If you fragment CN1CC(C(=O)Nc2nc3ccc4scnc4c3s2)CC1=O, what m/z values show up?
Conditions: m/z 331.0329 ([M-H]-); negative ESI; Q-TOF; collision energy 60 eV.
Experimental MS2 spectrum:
140.025 6
145.994 40
151.964 9
164.971 6
173.006 100
174.014 14
176.959 10
177.967 5
178.975 56
203.970 5
204.977 30
205.985 48
Ion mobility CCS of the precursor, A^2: 179.1
